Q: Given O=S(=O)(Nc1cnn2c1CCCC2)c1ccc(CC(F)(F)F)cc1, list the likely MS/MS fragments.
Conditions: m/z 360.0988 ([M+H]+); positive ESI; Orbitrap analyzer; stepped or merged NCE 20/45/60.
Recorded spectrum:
**Intense (30-100%)** 82.065,83.073,110.084 [C6H10N2+],136.087 [C7H10N3+],137.094 [C7H11N3+],360.098 [C15H17F3N3O2S+]
**Moderate (5-30%)** 54.034,55.054 [C4H7+],109.063 [C5H7N3+],109.076 [C6H9N2+]
**Faint (0-5%)** 70.065,108.055 [C5H6N3+]
